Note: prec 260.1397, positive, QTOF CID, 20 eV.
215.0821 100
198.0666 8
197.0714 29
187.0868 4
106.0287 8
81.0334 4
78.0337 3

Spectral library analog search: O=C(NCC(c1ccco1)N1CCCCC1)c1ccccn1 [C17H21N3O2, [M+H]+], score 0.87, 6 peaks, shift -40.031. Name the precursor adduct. [M+H]+. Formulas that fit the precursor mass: C14H17N3O2 (+1.3 ppm), C9H20F3N3S (-2.2 ppm), C11H21ClF3N (+3.7 ppm), C9H18ClN7 (+4.6 ppm), C13H22ClNO2 (-5.7 ppm); 12 CHNOPSFCl formulas within 10 ppm. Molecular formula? C14H17N3O2. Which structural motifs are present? amide; tertiary amine; pyridine; furan. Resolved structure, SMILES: CN(C)C(CNC(=O)c1ccccn1)c1ccco1.
